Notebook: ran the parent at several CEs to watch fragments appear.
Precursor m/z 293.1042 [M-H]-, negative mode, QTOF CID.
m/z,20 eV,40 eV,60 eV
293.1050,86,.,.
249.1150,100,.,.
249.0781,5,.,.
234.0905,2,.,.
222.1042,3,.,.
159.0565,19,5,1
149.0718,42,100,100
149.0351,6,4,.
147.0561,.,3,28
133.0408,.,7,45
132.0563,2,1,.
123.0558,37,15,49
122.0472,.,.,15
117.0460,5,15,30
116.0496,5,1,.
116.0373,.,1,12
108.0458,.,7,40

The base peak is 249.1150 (C15H13N4-) when the collision energy is low and 149.0718 (C8H9N2O-) when it is high.
{"fragments": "249.1150 C15H13N4-, 159.0565 C9H7N2O-, 149.0718 C8H9N2O-, 147.0561 C8H7N2O-, 133.0408 C7H5N2O-, 123.0558 C6H7N2O-, 122.0472 C6H6N2O-, 117.0460 C7H5N2-", "formula": "C16H14N4O2", "smiles": "Cc1ccc2c(n1)OCCN2C(=O)c1cccc2cn[nH]c12"}
